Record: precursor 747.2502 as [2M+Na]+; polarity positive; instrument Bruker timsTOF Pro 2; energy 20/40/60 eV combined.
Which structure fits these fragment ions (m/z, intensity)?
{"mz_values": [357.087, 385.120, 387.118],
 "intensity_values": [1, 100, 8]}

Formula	C18H22N2O4S
